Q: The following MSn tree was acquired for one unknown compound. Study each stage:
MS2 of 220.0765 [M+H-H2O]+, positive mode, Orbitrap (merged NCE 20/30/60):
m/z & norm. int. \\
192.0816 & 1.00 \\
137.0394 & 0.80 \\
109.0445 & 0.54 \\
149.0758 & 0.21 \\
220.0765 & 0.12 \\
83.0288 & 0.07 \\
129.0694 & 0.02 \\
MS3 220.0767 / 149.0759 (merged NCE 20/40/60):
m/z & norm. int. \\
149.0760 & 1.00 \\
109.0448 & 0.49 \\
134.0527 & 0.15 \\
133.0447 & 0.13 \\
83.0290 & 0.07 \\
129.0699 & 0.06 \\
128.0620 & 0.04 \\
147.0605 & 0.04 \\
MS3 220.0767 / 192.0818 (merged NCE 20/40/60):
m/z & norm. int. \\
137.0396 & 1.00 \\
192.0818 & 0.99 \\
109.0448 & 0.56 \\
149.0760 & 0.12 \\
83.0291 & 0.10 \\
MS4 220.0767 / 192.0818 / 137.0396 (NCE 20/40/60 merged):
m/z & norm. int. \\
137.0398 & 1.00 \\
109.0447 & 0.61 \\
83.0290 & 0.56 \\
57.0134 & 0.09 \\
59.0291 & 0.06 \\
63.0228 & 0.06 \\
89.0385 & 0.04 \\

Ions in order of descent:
C12H11FNO2+, minus CO gives C11H11FNO+, minus C3H5N gives C8H6FO+
Based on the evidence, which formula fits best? C12H12FNO3. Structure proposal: Cc1ccc(F)c(C(=O)NC2(C(=O)O)CC2)c1.
